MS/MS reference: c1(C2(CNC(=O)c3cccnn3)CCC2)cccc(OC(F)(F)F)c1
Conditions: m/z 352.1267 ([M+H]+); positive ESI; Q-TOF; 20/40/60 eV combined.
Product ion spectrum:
dominant (over 30%):
175.037 [C8H6F3O+],352.128 [C17H17F3N3O2+]
intermediate (5 to 30%):
83.030,107.025 [C5H3N2O+],109.045,115.055,124.051,229.084 [C12H12F3O+],238.098
minor (up to 5%):
79.030,81.046,106.041,130.066,158.061,266.130
CCS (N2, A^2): 175.2
